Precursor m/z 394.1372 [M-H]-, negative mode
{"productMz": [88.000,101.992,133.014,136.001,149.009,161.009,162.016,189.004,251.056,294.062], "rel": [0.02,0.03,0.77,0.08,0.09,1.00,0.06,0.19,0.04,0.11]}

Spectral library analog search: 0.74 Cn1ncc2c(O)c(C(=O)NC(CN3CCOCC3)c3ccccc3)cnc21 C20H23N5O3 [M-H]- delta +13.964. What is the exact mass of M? 395.1457. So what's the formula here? C19H20F3N3O3. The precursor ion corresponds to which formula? C19H19F3N3O3-. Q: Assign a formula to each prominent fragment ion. 294.062 C14H9F3N2O2-, 133.014 C5H2F3N-. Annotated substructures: amide, tertiary amine, benzene ring, pyridine, morpholine, trifluoromethyl. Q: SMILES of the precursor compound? c1ccccc1C(CN1CCOCC1)NC(=O)c1cc(C(F)(F)F)c[nH]c1=O. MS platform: Orbitrap ID-X. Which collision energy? 60% (normalized).
